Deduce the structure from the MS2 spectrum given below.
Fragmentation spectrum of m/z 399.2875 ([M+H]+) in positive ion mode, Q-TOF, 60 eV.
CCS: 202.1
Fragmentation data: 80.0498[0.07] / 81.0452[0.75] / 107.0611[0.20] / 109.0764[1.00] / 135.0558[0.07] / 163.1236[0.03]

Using [M+H]+, the arithmetic 399.2875 - 1.0073 gives 398.2802 Da for M.
The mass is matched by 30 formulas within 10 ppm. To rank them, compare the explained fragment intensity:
C19H35FN6O2 -0.8 ppm, 100%
C22H34N6O +2.0 ppm, 100%
C20H39N4O2P -2.1 ppm, 100%
Coverage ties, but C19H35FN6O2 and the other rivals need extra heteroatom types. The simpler C22H34N6O is right (+2.0 ppm; RDBE 9).
MS2 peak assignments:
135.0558 C7H7N2O+, loss of C15H28N4
109.0764 C6H9N2+, loss of C16H26N4O
107.0611 C6H7N2+, loss of C16H28N4O
81.0452 C4H5N2+, loss of C18H30N4O
80.0498 C5H6N+, loss of C17H29N5O
Cleavage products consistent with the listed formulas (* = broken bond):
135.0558 *C(=O)c1cnn(*)c1C1CC1
109.0764 *Cc1cnn(CC)c1
107.0611 *Cc1cnn(CC)c1
Compound: CCn1cc(CN2CCCN(C(=O)c3cnn(CC(C)C)c3C3CC3)CC2)cn1; Formula: C22H34N6O
